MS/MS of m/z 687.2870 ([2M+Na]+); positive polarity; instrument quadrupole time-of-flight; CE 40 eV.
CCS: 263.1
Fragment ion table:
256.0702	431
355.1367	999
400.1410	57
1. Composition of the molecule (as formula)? C16H20N4O4
2. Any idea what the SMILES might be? CCC(C(=O)O)N(C)C(=O)c1cc(C2CC2)nc2c1c(=O)[nH]n2C
